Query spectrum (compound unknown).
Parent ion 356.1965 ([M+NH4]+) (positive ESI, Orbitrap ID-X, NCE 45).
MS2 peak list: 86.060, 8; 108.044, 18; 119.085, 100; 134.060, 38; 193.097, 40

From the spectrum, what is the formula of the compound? C20H22N2O3
Please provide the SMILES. CNC(=O)C1CN(C(=O)Cc2cc(C)ccc2C)c2ccccc2O1
